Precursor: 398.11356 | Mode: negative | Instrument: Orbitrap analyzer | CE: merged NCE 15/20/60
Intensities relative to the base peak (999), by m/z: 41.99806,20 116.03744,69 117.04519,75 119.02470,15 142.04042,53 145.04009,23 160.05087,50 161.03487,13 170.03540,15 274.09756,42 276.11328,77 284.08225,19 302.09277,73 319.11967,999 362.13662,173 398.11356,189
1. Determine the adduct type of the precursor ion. [M+Cl]-
2. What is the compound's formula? C18H17N7O2
3. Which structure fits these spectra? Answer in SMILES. c1c(C(=O)N2Cc3ccccc3CC2C(N)=O)cccc1-n1nnnc1N
